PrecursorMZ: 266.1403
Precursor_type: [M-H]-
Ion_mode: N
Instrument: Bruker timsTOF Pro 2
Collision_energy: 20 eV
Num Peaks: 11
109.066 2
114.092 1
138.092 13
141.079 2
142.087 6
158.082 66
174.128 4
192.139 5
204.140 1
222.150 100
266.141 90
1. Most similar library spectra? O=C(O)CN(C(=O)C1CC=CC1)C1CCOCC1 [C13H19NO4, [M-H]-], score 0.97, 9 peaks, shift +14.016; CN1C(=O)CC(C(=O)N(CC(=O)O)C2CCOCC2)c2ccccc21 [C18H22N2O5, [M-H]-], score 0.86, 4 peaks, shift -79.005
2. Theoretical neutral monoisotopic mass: 267.1471
3. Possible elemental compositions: C7H21N7O2S (-0.6 ppm), C14H21NO4 (+1.9 ppm), C11H22FNO5 (-2.3 ppm), C9H22ClN5O2 (+5.1 ppm), C15H22FNS (+7.0 ppm); 12 CHNOPSFCl formulas within 10 ppm
4. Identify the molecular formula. C14H21NO4
5. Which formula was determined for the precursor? C14H20NO4-
6. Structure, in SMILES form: O=C(O)CN(C(=O)C1CC=CCC1)C1CCOCC1
